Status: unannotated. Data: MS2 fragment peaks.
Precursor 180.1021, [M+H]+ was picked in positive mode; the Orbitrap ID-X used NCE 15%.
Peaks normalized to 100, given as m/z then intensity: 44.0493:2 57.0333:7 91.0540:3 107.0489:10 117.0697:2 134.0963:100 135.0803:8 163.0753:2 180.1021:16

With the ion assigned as [M+H]+, the free molecule has mass 180.1021 - 1.0073 = 179.0948.
Lone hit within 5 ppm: C10H13NO2; error +1.1 ppm; RDBE 5.
Fragments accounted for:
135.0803 C9H11O+, loss of CH3NO
134.0963 C9H12N+, loss of formic acid (or H2O + CO) (CH2O2)
57.0333 C3H5O+, loss of C7H9NO
Pieces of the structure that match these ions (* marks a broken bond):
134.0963 *C(N)C(C)c1ccccc1
Name: 2-amino-3-phenylbutanoic acid; Formula: C10H13NO2; SMILES: CC(c1ccccc1)C(N)C(=O)O
Positional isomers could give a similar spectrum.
